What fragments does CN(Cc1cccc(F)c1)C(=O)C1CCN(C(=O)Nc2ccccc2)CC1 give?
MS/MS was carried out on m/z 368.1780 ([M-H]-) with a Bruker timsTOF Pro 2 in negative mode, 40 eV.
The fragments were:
92.051 (737), 95.031 (999, C6H4F-), 109.046 (799, C7H6F-), 110.062 (238, C6H8NO-), 118.029 (154), 164.051 (327), 234.118 (631), 249.141 (231)
Ion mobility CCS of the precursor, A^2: 189.4
